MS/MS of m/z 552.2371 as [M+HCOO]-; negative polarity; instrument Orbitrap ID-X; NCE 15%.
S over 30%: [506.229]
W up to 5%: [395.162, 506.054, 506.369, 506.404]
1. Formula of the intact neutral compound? C29H29N7O2
2. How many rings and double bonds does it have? 19
3. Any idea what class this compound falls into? Benzenoids > Benzene and substituted derivatives > Anilides
4. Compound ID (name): JNK-IN-8
5. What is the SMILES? Cc1cc(NC(=O)c2cccc(NC(=O)C=CCN(C)C)c2)ccc1Nc1nccc(-c2cccnc2)n1
